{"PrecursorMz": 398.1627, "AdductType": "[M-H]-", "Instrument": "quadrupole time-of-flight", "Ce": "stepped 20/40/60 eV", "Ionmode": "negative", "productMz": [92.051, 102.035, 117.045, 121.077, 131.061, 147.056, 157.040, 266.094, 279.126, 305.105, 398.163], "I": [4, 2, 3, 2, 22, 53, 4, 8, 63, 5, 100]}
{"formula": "C23H21N5O2", "groups": "amide; urea; benzene ring; pyrazole", "smiles": "c1ccccc1NC(=O)Nc1ccc(C)c(NC(=O)Cn2cc3ccccc3n2)c1"}
